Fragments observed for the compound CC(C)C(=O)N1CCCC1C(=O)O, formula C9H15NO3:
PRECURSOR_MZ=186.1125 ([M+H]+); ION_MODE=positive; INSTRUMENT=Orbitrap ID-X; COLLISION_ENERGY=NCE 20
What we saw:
LARGE (>30%): [70.0648 [C4H8N+], 116.0704 [C5H10NO2+]]
MEDIUM (5-30%): [41.0385 [C3H5+], 43.0541 [C3H7+], 71.0489 [C4H7O+], 140.1069 [C8H14NO+], 186.1128 [C9H16NO3+]]
